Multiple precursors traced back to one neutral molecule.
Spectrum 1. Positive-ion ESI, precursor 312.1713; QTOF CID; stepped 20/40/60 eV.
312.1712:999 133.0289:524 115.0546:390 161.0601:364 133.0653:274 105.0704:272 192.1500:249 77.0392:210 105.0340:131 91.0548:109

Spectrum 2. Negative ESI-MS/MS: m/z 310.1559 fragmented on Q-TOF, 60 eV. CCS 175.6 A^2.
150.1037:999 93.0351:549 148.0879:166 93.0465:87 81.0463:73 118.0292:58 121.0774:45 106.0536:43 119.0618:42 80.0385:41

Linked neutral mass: 311.1640 from 312.1713 as [M+H]+; 311.1632 from 310.1559 as [M-H]-
{"formula": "C18H21N3O2", "fragments": "from the [M-H]- precursor, 150.1037 C8H12N3-; 148.0879 C8H10N3-; 93.0465 C5H5N2-; 93.0351 C6H5O-; 81.0463 C4H5N2-", "smiles": "c1(C(=O)N2CCCC(c3ncc[nH]3)C2)ccccc1OC1CC1"}
